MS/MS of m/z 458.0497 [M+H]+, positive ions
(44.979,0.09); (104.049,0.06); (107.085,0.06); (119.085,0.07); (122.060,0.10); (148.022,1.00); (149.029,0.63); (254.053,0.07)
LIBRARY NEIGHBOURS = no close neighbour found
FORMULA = C22H17Cl2N3O2S
FRAGMENTS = 149.029 C8H7NS+; 148.022 C8H6NS+; 122.060 C7H8NO+; 104.049 C7H6N+
SMILES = Cc1cc(OCc2nc3ccccc3s2)ccc1NC(=O)Nc1ccc(Cl)c(Cl)c1
NAME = diflapolin
INSTRUMENT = Orbitrap ID-X
COLLISION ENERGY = NCE 60%
